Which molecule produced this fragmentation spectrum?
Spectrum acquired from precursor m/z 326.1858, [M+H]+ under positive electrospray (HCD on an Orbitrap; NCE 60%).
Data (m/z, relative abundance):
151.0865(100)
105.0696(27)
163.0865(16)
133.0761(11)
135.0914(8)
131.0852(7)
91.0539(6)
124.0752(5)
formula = C19H23N3O2
groups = amide, benzene ring, pyrimidine
smiles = O=C(Cn1cnc2c(c1=O)CCCC2)NCCCc1ccccc1
